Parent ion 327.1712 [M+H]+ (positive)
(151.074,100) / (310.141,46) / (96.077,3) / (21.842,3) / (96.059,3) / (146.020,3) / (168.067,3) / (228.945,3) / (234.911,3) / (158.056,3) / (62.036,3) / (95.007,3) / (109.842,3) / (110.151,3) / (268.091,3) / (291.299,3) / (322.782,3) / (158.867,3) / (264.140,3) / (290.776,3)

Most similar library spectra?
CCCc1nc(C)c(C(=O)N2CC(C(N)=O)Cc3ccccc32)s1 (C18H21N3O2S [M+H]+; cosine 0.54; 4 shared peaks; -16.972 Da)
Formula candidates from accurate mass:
C19H22N2O3 (+2.7 ppm), C10H27N6O2PS (-4.5 ppm), C15H28ClFO4 (-6.4 ppm), C19H25ClF2 (+8.1 ppm), C12H27FN4OS2 (+8.9 ppm); 40 CHNOPSFCl formulas within 10 ppm
Chemical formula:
C19H22N2O3
Report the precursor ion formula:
C19H23N2O3+
Q: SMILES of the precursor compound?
Cc1oc(C(C)C)cc1C(=O)N1Cc2ccccc2CC1C(N)=O
Common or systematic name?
(3S)-2-[2-methyl-5-(propan-2-yl)furan-3-carbonyl]-1,2,3,4-tetrahydroisoquinoline-3-carboxamide
Which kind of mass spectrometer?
Bruker timsTOF Pro 2
Energy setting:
20/40/60 eV combined
CCS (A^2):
260.2
